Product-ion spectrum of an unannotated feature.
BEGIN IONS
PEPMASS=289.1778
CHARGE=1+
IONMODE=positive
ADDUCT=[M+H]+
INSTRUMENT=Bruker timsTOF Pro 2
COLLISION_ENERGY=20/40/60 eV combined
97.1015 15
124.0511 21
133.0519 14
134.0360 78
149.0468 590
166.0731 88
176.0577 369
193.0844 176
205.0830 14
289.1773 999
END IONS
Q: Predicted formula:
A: C14H20N6O
Q: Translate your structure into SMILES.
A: CC(C)C1(CNC(=O)c2cnn(C)c2-n2cnnc2)CC1
